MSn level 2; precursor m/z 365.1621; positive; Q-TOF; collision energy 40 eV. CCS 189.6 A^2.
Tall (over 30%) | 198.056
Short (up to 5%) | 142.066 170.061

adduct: [M+H]+
formula: C20H20N4O3
fragments: 198.056 C12H8NO2+, 142.066 C10H8N+
smiles: c1cc(Oc2cccnc2)ccc1C(=O)N1CCCCCC1c1ncon1
